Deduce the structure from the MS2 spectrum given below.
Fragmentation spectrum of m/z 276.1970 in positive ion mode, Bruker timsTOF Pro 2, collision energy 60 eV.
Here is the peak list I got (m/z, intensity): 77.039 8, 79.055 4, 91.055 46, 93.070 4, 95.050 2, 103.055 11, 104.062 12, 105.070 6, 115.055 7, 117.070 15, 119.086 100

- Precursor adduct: [M+H]+
- Monoisotopic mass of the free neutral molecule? 275.1885
- What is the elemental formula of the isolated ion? C17H26NO2+
- Assigned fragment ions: 119.086 C9H11+, 117.070 C9H9+, 104.062 C8H8+, 103.055 C8H7+, 91.055 C7H7+
- m/z 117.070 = C9H9+
- Neutral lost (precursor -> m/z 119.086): C8H15NO2
- Fingerprint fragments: 91.055 = benzyl/tropylium, 77.039 = phenyl
- Which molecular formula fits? C17H25NO2
- How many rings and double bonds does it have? 6
- Which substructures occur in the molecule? amide, alcohol, benzene ring
- Structure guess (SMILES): Cc1cc(C)cc(CC(C)NC(=O)C2(O)CCCC2)c1
